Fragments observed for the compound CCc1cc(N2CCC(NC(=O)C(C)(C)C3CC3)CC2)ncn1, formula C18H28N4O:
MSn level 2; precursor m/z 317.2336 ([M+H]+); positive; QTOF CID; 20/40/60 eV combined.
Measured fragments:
'83.0860' '7', '108.0685' '2', '124.0873' '5', '136.0874' '30', '150.1028' '4', '162.1030' '3', '190.1341' '16', '205.1451' '5', '207.1607' '7', '233.1400' '5', '317.2349' '100'
Collision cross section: 186.6
